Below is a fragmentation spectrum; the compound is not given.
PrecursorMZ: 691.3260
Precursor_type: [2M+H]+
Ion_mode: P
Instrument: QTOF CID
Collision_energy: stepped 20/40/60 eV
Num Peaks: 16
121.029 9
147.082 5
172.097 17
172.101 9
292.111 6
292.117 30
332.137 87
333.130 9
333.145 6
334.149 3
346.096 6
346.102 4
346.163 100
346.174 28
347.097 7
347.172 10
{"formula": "C19H23NO5", "smiles": "O=C(c1ccccc1OCC1CC1)N1CC2COCCC2(C(=O)O)C1"}
